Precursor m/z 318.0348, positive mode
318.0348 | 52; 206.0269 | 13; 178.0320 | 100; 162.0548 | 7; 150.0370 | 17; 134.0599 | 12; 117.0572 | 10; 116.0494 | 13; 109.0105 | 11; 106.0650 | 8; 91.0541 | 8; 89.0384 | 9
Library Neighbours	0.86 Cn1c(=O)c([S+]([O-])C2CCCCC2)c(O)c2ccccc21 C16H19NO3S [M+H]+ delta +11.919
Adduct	[M+H]+
Neutral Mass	317.0277
Candidate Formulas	C9H11F3NO6P (-0.3 ppm), C16H12ClNO2S (-0.6 ppm), C7H12ClF4NO6 (-4.4 ppm); 37 CHNOPSFCl formulas within 5 ppm
Formula	C16H12ClNO2S
Fragments	206.0269 C10H8NO2S+; 178.0320 C9H8NOS+; 162.0548 C9H8NO2+; 150.0370 C8H8NS+; 134.0599 C8H8NO+; 117.0572 C8H7N+; 116.0494 C8H6N+; 109.0105 C6H5S+
Smiles	Cn1c(=O)c(Sc2ccc(Cl)cc2)c(O)c2ccccc21
Instrument	Orbitrap ID-X, MSn scans merged into one pseudo-MS2
Collision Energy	stepped or merged NCE 20/40/45/60
